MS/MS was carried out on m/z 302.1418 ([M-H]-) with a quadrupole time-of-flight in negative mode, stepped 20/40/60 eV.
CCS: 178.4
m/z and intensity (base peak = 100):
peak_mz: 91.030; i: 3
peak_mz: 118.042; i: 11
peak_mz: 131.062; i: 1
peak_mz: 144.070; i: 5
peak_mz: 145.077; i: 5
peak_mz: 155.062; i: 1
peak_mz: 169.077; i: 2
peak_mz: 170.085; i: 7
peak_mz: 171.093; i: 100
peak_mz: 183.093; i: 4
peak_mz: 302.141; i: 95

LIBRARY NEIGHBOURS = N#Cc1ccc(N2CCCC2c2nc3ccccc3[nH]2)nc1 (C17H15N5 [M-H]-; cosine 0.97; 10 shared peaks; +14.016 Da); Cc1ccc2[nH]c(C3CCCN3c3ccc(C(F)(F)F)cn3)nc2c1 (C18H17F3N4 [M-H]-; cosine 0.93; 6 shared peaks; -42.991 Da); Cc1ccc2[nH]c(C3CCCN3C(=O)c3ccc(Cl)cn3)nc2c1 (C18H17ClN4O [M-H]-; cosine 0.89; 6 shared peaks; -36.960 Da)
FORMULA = C18H17N5
GROUPS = nitrile; benzene ring; pyridine; pyrrolidine; imidazole
SMILES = Cc1ccc2[nH]c(C3CCCN3c3ccc(C#N)cn3)nc2c1
NAME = 6-[2-(5-methyl-1H-1,3-benzodiazol-2-yl)pyrrolidin-1-yl]pyridine-3-carbonitrile
